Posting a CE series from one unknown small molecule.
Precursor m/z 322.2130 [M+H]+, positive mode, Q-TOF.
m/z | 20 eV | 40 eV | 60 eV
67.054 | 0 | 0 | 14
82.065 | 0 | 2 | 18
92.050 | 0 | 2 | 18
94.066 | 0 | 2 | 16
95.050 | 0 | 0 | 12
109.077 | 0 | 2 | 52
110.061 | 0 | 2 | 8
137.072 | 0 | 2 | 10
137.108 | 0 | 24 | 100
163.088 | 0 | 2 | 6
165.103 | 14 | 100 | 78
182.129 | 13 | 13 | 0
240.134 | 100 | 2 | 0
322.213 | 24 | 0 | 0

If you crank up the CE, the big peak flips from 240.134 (C11H18N3O3+) to 137.108 (C8H13N2+).
Q: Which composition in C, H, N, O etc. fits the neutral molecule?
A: C17H27N3O3
Q: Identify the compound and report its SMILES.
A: CCc1n[nH]c(=O)c(CNC(=O)COC2CCCCC2)c1CC
